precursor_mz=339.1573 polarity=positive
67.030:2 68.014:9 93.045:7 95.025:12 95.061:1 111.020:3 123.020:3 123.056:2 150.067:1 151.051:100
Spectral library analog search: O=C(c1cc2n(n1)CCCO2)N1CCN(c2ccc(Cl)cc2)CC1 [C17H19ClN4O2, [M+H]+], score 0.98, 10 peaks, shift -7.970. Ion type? [M+H]+. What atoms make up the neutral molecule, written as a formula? C17H18N6O2. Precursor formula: C17H19N6O2+. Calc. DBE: 12. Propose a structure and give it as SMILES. N#Cc1ccnc(N2CCN(C(=O)c3cc4n(n3)CCCO4)CC2)c1. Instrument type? Bruker timsTOF Pro 2. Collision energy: 60 eV. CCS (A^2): 185.2.
